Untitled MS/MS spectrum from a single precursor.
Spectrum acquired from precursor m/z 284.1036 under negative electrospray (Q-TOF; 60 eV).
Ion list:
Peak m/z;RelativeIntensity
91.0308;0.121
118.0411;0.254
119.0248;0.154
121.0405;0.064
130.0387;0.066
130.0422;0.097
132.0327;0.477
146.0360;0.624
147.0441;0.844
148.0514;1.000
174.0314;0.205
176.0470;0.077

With [M-H]- as the ion type, we get M = 284.1036 + 1.0073 = 285.1109.
formula_candidates=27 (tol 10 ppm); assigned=C15H15N3O3; error=-1.6 ppm; rdbe=10
Sub-formulas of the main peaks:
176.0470 C8H6N3O2-, loss of C7H8O
174.0314 C8H4N3O2-, loss of C7H10O
148.0514 C7H6N3O-, loss of C8H8O2
146.0360 C7H4N3O-, loss of C8H10O2
132.0327 C7H4N2O-, loss of C8H10NO2
130.0422 C7H4N3-, loss of C8H10O3
121.0405 C6H5N2O-, loss of C9H9NO2
119.0248 C6H3N2O-, loss of C9H11NO2
118.0411 C6H4N3-, loss of C9H10O3
Identified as O=C(Nc1nc2cc3c(cc2[nH]1)OCO3)C1C2CCCC21 (molecular formula C15H15N3O3).
